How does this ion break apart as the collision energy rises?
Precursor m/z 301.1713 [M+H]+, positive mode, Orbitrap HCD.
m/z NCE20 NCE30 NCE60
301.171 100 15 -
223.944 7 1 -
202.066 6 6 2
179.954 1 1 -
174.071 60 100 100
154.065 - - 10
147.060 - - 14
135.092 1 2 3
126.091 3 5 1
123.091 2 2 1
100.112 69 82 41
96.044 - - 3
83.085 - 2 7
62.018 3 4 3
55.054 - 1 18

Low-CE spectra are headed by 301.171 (C18H22FN2O+); high-CE spectra are headed by 174.071 (C11H9FN+).
{"formula": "C18H21FN2O", "smiles": "CC1CCCN(C(=O)Cc2cccn2-c2ccc(F)cc2)C1", "name": "2-[1-(4-FLUOROPHENYL)-1H-PYRROL-2-YL]-1-(3-METHYLPIPERIDIN-1-YL)ETHAN-1-ONE"}
